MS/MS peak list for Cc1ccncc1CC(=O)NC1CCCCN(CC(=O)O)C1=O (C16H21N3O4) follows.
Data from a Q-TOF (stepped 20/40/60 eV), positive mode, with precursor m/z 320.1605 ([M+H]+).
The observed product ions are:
above 30% of base peak | 106.065; 134.061; 142.087; 320.161
5-30% | 77.038; 79.054; 84.081; 96.081; 151.087; 152.071; 187.108
below 5% | 114.092
